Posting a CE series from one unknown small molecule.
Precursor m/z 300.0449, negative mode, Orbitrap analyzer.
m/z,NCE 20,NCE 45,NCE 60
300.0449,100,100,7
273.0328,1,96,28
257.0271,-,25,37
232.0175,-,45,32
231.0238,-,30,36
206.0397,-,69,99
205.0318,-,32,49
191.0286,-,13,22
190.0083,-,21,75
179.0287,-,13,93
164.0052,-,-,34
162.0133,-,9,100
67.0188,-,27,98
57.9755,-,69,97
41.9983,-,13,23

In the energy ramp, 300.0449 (C14H10N3O3S-) starts as the base peak and 162.0133 (C7H4N3S-) ends as it.
Adduct: [M-H]-
Formula: C14H11N3O3S
Smiles: CC(=O)Nc1ccc2nc(NC(=O)c3ccco3)sc2c1
